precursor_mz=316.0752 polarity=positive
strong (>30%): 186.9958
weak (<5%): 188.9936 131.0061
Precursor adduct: [M+H]+. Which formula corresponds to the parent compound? C14H15ClFNO4. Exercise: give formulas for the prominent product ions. 186.9958 C8H5ClFO2+. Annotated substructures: carboxylic acid, amide, methoxy, benzene ring, piperidine, aryl fluoride, aryl chloride. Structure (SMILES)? C1CC(C(=O)O)CN(C(=O)c2c(F)cc(OC)cc2Cl)C1. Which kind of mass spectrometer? Bruker timsTOF Pro 2. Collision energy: 40 eV. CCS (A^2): 245.4.
